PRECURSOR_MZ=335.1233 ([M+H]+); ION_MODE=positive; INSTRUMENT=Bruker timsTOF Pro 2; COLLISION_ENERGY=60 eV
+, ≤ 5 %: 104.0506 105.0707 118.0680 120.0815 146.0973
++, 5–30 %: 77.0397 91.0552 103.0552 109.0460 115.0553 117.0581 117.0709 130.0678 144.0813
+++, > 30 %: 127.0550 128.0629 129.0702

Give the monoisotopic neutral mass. 334.1151. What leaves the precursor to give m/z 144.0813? C7H10FNO2S. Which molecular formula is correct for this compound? C17H19FN2O2S. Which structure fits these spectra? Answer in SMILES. Cc1cccc(S(=O)(=O)NC2CNCC2c2ccccc2)c1F.
